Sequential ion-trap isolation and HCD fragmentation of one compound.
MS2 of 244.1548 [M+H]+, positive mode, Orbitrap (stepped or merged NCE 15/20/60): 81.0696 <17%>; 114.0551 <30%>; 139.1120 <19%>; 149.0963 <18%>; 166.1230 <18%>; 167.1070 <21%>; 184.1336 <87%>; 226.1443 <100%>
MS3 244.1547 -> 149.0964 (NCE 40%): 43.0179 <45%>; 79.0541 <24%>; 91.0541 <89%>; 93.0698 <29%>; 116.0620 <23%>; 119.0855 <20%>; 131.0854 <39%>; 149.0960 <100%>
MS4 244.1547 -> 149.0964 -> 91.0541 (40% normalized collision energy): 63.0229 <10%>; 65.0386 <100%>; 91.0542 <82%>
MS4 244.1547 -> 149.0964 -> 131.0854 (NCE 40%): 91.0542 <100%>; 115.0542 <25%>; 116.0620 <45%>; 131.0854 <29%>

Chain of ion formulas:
C12H22NO4+ -(C2H9NO3)-> C10H13O+ -(C3H6O)-> C7H7+
C12H22NO4+ -(C2H9NO3)-> C10H13O+ -(H2O)-> C10H11+
Which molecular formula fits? C12H21NO4. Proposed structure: CC(=O)NC(C)C(=O)CCCCC(C)C(=O)O. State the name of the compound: 8-acetamido-2-methyl-7-oxononanoic acid.
